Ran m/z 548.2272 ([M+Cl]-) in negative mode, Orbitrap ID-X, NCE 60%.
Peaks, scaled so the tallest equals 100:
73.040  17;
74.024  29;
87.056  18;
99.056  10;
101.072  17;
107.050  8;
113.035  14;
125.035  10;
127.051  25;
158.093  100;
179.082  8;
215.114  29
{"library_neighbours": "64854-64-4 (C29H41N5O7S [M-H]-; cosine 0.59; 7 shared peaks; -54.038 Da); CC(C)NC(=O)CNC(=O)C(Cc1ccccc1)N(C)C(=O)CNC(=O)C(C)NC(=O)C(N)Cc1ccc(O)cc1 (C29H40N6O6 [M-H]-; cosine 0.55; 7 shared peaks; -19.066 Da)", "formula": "C26H35N5O6", "fragments": "215.114 C8H15N4O3-, 158.093 C6H12N3O2-, 127.051 C5H7N2O2-", "class": "Carboxylic acids and derivatives / Amino acids, peptides, and analogues", "smiles": "CC(NC(=O)C(N)Cc1ccc(O)cc1)C(=O)NCC(=O)N(C)C(Cc1ccccc1)C(=O)NCCO", "name": "DAMGO"}
